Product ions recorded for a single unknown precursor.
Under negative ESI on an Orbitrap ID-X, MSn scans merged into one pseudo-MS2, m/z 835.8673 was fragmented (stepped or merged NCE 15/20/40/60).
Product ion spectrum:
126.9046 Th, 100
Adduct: [M+HCOO]-
Formula: C18H24I3N3O8
Name: ioxilan
Smiles: CC(=O)N(CC(O)CO)c1c(I)c(C(=O)NCCO)c(I)c(C(=O)NCC(O)CO)c1I
